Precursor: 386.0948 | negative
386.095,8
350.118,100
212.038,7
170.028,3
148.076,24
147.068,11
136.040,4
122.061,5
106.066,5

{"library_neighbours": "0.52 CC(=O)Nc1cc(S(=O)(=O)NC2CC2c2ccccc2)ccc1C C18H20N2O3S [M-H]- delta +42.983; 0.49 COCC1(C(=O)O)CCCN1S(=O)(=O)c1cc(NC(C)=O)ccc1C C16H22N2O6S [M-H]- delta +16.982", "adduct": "[M+Cl]-", "formula": "C16H21N3O4S", "fragments": "350.118 C16H20N3O4S-; 212.038 C9H10NO3S-; 148.076 C9H10NO-", "neutral_losses": "ClH (hydrogen chloride) to 350.118", "smiles": "CC(=O)Nc1cc(S(=O)(=O)N2CCN(C3CC3)C(=O)C2)ccc1C", "instrument": "Orbitrap ID-X", "collision_energy": "merged NCE 15/20/60"}
